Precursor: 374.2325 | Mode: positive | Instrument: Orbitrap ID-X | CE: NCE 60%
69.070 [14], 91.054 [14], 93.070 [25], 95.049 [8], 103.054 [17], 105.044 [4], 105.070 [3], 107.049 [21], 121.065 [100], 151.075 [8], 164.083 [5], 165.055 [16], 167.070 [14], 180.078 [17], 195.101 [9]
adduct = [M+NH4]+
formula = C22H28O4
fragments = 121.065 C8H9O+; 107.049 C7H7O+; 93.070 C7H9+
class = Phenylpropanoids and polyketides / Stilbenes
smiles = C(Cc1ccc(OCC=C(C)C)cc1)c1cc(OC)c(OC)c(OC)c1
